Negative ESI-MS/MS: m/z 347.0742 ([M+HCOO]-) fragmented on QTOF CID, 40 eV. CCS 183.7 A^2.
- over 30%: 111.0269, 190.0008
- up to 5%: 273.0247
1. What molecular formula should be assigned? C12H18N2O3S2
2. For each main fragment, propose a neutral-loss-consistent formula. 190.0008 C6H8NO2S2-; 111.0269 C6H7S-
3. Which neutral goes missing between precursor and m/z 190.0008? C7H11NO3
4. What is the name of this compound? 1-[(4,5-dimethylthiophen-2-yl)sulfonyl]-N-methylpyrrolidine-3-carboxamide
5. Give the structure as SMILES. CNC(=O)C1CCN(S(=O)(=O)c2cc(C)c(C)s2)C1
